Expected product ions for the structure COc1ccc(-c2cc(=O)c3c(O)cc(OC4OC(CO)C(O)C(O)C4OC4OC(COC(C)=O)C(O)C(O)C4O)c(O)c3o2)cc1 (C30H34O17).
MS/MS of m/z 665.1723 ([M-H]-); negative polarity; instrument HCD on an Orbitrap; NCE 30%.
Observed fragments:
59.0134 3 C2H3O2-
73.0290 6 C3H5O2-
101.0240 4 C4H5O3-
298.0464 5 C16H10O6-
299.0543 100 C16H11O6-
